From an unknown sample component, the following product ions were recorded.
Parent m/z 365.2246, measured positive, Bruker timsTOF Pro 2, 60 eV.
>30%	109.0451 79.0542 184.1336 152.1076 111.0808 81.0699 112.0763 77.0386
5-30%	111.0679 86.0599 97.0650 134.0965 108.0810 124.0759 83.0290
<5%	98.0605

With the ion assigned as [M+H]+, the free molecule has mass 365.2246 - 1.0073 = 364.2173.
Of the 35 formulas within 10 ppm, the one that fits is C20H29FN2O3 (+3.0 ppm, RDBE 7).
Given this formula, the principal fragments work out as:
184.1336 C10H18NO2+, loss of C10H12FNO
112.0763 C6H10NO+, loss of C14H20FNO2
111.0808 C7H11O+, loss of C13H19FN2O2
111.0679 C6H9NO+, loss of C14H21FNO2
109.0451 C7H6F+, loss of C13H24N2O3; fluorobenzyl
86.0599 C4H8NO+, loss of C16H22FNO2
81.0699 C6H9+, loss of C14H21FN2O3
79.0542 C6H7+, loss of C14H23FN2O3
77.0386 C6H5+, loss of C14H25FN2O3; phenyl
Fragments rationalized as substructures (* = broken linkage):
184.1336 *CN1CCOC2CCC(OC)CC21
111.0808 *C1CCC(OC)CC1*
109.0451 *Cc1cccc(F)c1
79.0542 *c1cccc(*)c1
The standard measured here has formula C20H29FN2O3 and structure CCN(Cc1cccc(F)c1)C(=O)CN1CCOC2CCC(OC)CC21.
